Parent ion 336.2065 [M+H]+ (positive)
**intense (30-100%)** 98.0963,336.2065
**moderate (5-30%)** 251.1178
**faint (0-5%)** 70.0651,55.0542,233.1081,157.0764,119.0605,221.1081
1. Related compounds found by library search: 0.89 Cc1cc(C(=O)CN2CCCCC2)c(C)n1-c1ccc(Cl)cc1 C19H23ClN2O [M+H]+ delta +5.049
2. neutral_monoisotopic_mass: 335.1998
3. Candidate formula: C21H25N3O
4. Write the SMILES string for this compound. c1ccc(OCCn2c(CN3CCCCC3)nc3ccccc32)cc1
5. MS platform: Orbitrap ID-X
6. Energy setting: merged NCE 15/20/30/60
